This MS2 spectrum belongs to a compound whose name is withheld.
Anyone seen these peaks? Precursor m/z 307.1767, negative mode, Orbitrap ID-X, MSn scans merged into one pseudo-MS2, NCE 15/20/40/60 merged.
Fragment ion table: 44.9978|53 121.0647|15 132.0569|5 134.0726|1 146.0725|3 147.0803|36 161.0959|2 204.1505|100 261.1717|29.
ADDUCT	[M+HCOO]-
FORMULA	C14H22N4O
GROUPS	urea, pyridine, piperidine
SMILES	CNC(=O)Nc1cnc(N2CCCCC2C)c(C)c1
